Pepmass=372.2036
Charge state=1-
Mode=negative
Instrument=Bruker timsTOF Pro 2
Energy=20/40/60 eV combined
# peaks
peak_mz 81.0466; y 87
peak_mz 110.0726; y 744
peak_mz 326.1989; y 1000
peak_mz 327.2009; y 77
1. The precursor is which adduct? [M+HCOO]-
2. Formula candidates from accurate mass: C14H30FNO6 (-1.0 ppm), C18H25N5O (-1.6 ppm), C11H30N5O4P (+5.7 ppm); 17 CHNOPSFCl formulas within 10 ppm
3. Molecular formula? C18H25N5O
4. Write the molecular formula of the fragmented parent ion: C19H26N5O3-
5. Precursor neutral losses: CH2O2 (formic acid from the adduct) to 326.1989
6. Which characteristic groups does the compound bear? tertiary amine, urea, benzene ring, pyrrolidine, pyrazole
7. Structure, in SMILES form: Cc1cc(CNC(=O)NCC2CN(C)CC2c2ccccc2)[nH]n1
8. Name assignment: rac-1-[(3-methyl-1H-pyrazol-5-yl)methyl]-3-{[(3R,4R)-1-methyl-4-phenylpyrrolidin-3-yl]methyl}urea
